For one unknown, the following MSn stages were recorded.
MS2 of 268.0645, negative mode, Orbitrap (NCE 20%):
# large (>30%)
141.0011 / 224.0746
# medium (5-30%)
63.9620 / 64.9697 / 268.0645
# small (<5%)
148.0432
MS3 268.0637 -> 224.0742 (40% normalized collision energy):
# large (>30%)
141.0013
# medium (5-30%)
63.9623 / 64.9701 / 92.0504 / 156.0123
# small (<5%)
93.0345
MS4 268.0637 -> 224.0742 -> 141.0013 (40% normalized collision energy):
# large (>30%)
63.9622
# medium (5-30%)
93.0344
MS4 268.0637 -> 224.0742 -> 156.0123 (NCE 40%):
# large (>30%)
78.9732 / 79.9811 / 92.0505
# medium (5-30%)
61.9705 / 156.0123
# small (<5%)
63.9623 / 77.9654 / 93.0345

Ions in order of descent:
C12H14NO4S- -(CO2)-> C11H14NO2S- -(C5H9N)-> C6H5O2S-
C12H14NO4S- -(CO2)-> C11H14NO2S- -(C5H8)-> C6H6NO2S-
{"adduct": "[M-H]-", "formula": "C12H15NO4S", "smiles": "O=C(O)c1ccccc1S(=O)(=O)N1CCCCC1"}
